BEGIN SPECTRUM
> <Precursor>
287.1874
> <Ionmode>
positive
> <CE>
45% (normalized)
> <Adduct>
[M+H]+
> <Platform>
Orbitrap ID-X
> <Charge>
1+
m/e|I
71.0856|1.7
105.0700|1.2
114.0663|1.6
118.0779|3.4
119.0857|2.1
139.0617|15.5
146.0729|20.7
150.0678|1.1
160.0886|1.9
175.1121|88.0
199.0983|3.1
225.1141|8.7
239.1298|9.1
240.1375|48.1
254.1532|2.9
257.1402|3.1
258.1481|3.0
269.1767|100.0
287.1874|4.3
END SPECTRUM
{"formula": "C16H22N4O", "smiles": "CCC(C)(C)c1ccc(C(=O)Nc2nc(C)n(C)n2)cc1"}
